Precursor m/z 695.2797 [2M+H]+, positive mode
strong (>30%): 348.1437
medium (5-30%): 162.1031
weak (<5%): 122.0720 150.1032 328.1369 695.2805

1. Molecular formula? C17H16F3N5
2. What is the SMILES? FC(F)(F)c1ccc(C#N)cc1NCc1nnc(C2CC2)n1C1CC1
3. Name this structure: 3-{[(4,5-dicyclopropyl-4H-1,2,4-triazol-3-yl)methyl]amino}-4-(trifluoromethyl)benzonitrile
4. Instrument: Bruker timsTOF Pro 2
5. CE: stepped 20/40/60 eV
6. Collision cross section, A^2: 239.5
